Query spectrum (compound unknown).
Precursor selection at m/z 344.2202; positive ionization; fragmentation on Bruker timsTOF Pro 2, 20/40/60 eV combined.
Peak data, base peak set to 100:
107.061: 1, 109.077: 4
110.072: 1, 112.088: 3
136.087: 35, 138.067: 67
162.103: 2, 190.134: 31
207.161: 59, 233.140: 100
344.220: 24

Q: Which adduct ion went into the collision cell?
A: [M+H]+
Q: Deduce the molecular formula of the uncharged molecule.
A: C17H25N7O
Q: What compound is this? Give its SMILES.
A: Cc1cc(N2CCC(NC(=O)Nc3cc(C)nn3C)CC2)nc(C)n1
